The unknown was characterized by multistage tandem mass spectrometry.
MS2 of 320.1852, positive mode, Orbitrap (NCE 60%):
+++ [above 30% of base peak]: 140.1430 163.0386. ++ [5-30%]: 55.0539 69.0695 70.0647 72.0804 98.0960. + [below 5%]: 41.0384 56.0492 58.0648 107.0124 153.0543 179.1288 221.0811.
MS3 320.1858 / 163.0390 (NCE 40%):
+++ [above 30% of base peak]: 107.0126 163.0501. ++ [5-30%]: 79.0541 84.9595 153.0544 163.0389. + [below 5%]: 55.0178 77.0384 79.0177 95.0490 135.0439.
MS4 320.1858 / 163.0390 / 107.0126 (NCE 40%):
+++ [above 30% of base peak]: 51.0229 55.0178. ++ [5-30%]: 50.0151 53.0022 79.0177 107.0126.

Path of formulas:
C18H26NO4+, minus C9H19NO gives C9H7O3+, minus C3H4O gives C6H3O2+
Question: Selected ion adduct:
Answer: [M+H]+
Question: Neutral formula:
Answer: C18H25NO4
Question: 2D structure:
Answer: C(=O)(OC(C)CN1CCC(C)CC1)c1ccc2c(c1)OCCO2
Question: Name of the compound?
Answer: 1-(4-methylpiperidin-1-yl)propan-2-yl 2,3-dihydro-1,4-benzodioxine-6-carboxylate
